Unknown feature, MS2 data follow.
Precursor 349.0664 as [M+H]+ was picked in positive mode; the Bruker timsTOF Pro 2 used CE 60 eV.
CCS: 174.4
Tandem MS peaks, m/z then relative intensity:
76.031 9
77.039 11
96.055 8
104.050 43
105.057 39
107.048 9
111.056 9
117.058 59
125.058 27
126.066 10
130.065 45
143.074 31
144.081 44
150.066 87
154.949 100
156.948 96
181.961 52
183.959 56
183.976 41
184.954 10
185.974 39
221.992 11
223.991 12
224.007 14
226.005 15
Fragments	181.961 C7H5BrN+, 154.949 C6H4Br+, 150.066 C7H8N3O+, 130.065 C9H8N+, 117.058 C8H7N+
Formula	C15H17BrN4O
Smiles	Cn1ccnc(NC2CCN(c3ccc(Br)cc3)C2)c1=O
